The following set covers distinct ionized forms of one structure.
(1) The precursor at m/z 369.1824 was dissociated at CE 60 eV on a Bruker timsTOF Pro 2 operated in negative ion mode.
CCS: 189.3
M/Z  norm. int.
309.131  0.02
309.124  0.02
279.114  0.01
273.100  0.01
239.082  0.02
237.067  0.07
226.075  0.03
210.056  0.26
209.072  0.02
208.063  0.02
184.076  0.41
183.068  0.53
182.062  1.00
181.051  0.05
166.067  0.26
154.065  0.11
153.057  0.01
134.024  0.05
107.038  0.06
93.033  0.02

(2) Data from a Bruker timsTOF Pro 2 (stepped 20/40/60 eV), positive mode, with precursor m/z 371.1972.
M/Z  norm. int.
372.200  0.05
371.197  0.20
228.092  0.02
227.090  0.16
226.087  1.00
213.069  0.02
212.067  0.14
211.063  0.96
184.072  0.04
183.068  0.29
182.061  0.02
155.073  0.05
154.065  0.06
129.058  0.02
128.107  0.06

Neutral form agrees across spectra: 370.1897 from 369.1824 as [M-H]-, 370.1899 from 371.1972 as [M+H]+.
FORMULA: C21H26N2O4
FRAGMENTS: from the [M-H]- precursor, 210.056 C13H8NO2-, 184.076 C12H10NO-, 182.062 C12H8NO-, 166.067 C12H8N-, 154.065 C11H8N-
SMILES: COc1ccccc1Nc1ccccc1C(=O)NCC1(CCO)CCOC1
NAME: N-{[3-(2-hydroxyethyl)oxolan-3-yl]methyl}-2-[(2-methoxyphenyl)amino]benzamide
